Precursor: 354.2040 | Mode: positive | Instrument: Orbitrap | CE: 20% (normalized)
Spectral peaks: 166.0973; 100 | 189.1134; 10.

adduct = [M+H]+
neutral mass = 353.1964
formula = C18H23N7O
fragments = 189.1134 C10H13N4+; 166.0973 C8H12N3O+
rdbe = 11
smiles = c1cc(C#N)cnc1N1CCN(C(=O)Nc2cc(CCC)nn2C)CC1
